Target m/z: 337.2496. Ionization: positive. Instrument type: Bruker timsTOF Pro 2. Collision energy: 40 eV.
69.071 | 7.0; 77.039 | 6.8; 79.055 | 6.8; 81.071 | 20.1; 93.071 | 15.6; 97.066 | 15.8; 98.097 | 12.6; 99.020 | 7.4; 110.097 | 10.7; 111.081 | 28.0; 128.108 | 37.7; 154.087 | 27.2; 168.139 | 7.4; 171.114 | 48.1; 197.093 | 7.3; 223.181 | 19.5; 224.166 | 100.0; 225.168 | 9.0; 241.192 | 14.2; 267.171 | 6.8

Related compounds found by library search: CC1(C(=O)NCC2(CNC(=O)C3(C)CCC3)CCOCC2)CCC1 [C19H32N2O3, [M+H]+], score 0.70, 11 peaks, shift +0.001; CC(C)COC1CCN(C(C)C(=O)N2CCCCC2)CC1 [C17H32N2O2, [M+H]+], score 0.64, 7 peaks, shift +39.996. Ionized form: [M+H]+. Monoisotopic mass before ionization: 336.2413. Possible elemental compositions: C12H32N8OS (+1.0 ppm), C17H37O4P (-1.9 ppm), C19H32N2O3 (+3.1 ppm), C14H33ClN6O (+5.6 ppm); 16 CHNOPSFCl formulas within 10 ppm. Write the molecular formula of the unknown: C19H32N2O3. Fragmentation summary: 224.166 C13H22NO2+, 171.114 C8H15N2O2+, 154.087 C8H12NO2+, 128.108 C7H14NO+, 111.081 C7H11O+. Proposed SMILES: CC(C(=O)NCC1(CNC(=O)C(C)C2CC2)CCOCC1)C1CC1.
